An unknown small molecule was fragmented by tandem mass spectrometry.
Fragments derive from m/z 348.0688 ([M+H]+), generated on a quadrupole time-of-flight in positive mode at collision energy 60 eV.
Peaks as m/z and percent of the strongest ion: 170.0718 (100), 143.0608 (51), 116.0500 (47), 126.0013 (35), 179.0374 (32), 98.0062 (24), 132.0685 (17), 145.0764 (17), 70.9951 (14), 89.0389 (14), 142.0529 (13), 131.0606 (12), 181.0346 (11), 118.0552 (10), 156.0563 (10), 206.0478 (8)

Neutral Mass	347.0608
Precursor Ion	C15H15ClN5OS+
Fragments	170.0718 C10H8N3+; 143.0608 C9H7N2+; 142.0529 C9H6N2+; 132.0685 C8H8N2+; 131.0606 C8H7N2+; 126.0013 C5H4NOS+; 98.0062 C4H4NS+; 89.0389 C7H5+
Formula	C15H14ClN5OS
Rdbe	11
Groups	amide, pyridine, pyrazole, thiazole, aryl chloride
Smiles	c1(-n2cc(Cl)cn2)nc(C)ccc1CNC(=O)c1scnc1C
